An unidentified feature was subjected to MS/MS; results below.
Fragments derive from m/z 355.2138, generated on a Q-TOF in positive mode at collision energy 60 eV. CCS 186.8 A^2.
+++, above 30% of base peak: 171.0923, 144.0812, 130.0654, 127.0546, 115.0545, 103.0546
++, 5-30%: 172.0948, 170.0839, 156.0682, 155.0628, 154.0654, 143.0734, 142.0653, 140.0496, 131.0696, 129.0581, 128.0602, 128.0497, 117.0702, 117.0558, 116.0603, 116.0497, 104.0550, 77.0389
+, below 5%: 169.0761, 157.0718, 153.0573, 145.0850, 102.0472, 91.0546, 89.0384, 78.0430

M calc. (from [M+H]+): 355.2138 - 1.0073 = 354.2065 Da
Considering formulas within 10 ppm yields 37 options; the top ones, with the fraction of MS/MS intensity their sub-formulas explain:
C20H26N4O2 +2.7 ppm, 89%
C13H23FN10O +7.0 ppm, 80%
C25H26N2 -8.7 ppm, 85%
Fragment-based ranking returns C20H26N4O2; error = +2.7 ppm, RDBE = 10.
Here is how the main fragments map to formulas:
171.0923 C11H11N2+, loss of C9H16N2O2
156.0682 C10H8N2+, loss of C10H19N2O2
154.0654 C11H8N+, loss of C9H19N3O2
130.0654 C9H8N+, loss of C11H19N3O2
116.0497 C8H6N+, loss of C12H21N3O2
Each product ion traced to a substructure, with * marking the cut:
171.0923 *Cc1cn(C)nc1-c1ccccc1
156.0682 *c1cn(C)nc1-c1ccccc1
The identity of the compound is Cn1cc(CN2CCN(C(=O)C3CCCO3)CC2)c(-c2ccccc2)n1, formula C20H26N4O2.
